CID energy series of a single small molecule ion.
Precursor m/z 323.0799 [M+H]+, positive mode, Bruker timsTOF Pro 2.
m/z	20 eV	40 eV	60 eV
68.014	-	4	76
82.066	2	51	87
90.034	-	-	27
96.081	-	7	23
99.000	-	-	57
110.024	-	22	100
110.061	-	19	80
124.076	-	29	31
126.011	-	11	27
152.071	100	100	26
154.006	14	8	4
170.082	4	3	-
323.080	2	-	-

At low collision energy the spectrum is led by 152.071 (C8H10NO2+); at high energy, 110.024 (C5H4NO2+) takes over.
{"fragments": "154.006 C7H5ClNO+; 152.071 C8H10NO2+; 126.011 C6H5ClN+; 124.076 C7H10NO+; 110.061 C6H8NO+; 110.024 C5H4NO2+; 96.081 C6H10N+; 90.034 C6H4N+", "formula": "C15H15ClN2O4", "name": "3-chloro-5-[5-methyl-2-(propan-2-yl)-1,3-oxazole-4-amido]benzoic acid", "smiles": "Cc1oc(C(C)C)nc1C(=O)Nc1cc(Cl)cc(C(=O)O)c1"}
